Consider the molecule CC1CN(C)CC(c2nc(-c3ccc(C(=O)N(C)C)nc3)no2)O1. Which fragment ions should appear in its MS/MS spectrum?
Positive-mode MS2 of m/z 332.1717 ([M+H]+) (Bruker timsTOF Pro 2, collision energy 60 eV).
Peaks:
m/e	70.066	72.082	78.035	80.051	81.058	84.082	85.090	86.098	91.030	94.066	96.082	100.077	105.046	108.045	114.092	118.041	136.052	146.036	160.051
Abundance	7	3	4	10	4	23	2	60	30	3	6	2	23	2	19	100	10	3	2
ion	C4H8N+	C4H10N+	C5H4N+	C5H6N+	C5H7N+	C5H10N+	C5H11N+	C5H12N+	C5H3N2+	C6H8N+	C6H10N+	C5H10NO+	C6H5N2+	C6H6NO+	C6H12NO+	C6H4N3+	C6H6N3O+	C7H4N3O+	C8H6N3O+
